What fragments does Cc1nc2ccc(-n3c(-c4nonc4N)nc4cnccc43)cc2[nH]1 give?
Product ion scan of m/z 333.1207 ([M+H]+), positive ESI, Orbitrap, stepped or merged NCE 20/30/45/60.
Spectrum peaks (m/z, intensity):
275.1047 (I=100)
333.1206 (I=81)
291.0996 (I=29)
274.0972 (I=26)
273.0894 (I=20)
261.1016 (I=13)
248.0936 (I=5)
131.0604 (I=4)
221.0828 (I=3)
247.0859 (I=3)
180.0559 (I=3)
234.0782 (I=3)
